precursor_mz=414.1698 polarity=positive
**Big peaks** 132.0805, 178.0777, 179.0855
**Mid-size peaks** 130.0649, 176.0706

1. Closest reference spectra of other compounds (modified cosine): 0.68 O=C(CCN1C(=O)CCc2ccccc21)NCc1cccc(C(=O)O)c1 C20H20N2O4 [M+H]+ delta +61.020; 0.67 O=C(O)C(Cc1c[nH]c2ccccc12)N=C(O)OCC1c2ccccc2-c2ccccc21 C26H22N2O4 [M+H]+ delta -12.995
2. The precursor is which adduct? [M+H]+
3. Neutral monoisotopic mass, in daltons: 413.1627
4. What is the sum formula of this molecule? C26H23NO4
5. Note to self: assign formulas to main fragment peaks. 179.0855 C14H11+; 178.0777 C14H10+; 176.0706 C10H10NO2+; 132.0805 C9H10N+; 130.0649 C9H8N+
6. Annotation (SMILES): O=C(O)CC1Cc2ccccc2CN1C(=O)OCC1c2ccccc2-c2ccccc21
7. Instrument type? Orbitrap ID-X
8. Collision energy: NCE 60%
